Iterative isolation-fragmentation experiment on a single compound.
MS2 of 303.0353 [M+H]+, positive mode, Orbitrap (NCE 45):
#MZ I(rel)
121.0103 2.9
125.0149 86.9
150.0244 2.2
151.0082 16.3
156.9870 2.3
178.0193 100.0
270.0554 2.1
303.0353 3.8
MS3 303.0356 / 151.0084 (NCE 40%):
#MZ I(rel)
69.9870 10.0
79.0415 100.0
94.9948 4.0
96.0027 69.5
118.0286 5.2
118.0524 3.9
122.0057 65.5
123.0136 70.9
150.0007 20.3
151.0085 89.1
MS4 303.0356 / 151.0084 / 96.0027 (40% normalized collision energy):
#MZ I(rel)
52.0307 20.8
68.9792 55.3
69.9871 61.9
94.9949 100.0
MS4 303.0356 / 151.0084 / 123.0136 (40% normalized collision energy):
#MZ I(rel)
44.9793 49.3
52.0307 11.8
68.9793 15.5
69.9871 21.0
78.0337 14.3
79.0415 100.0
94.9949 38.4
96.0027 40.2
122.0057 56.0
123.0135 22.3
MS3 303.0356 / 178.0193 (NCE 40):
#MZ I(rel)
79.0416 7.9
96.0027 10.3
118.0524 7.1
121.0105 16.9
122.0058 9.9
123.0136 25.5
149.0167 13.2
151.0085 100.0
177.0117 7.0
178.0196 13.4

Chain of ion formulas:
C15H12ClN2OS+, minus C7H6Cl gives C8H6N2OS+
{"formula": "C15H11ClN2OS", "smiles": "Clc1cccc(CSc2ccc(-c3ccco3)nn2)c1"}
